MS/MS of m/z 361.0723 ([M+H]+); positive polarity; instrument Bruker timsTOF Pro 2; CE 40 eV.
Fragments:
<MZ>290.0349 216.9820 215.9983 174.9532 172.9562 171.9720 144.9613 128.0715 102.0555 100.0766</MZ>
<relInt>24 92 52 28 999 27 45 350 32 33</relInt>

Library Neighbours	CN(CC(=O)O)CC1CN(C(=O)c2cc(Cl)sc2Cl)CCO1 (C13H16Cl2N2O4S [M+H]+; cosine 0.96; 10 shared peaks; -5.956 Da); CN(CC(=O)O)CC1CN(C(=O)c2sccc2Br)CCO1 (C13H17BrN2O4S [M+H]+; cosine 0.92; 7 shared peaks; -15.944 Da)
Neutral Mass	360.0644
Formula	C15H18Cl2N2O4
Fragments	216.9820 C9H7Cl2O2+; 215.9983 C9H8Cl2NO+; 172.9562 C7H3Cl2O+; 144.9613 C6H3Cl2+; 128.0715 C6H10NO2+; 102.0555 C4H8NO2+; 100.0766 C5H10NO+
Groups	carboxylic acid; amide; tertiary amine; benzene ring; morpholine; aryl chloride
Smiles	CN(CC(=O)O)CC1CN(C(=O)c2cc(Cl)ccc2Cl)CCO1
